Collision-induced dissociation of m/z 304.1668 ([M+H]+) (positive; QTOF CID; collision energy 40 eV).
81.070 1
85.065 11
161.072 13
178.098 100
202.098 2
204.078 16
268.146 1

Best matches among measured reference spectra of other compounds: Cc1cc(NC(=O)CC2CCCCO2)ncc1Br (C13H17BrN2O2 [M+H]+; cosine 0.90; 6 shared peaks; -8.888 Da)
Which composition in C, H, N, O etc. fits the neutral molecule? C16H21N3O3
Annotate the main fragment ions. 204.078 C10H10N3O2+, 178.098 C9H12N3O+, 161.072 C9H9N2O+
Identity: 2-(oxan-2-yl)-N-[5-(2-oxopyrrolidin-1-yl)pyridin-2-yl]acetamide
Predicted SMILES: O=C(CC1CCCCO1)Nc1ccc(N2CCCC2=O)cn1
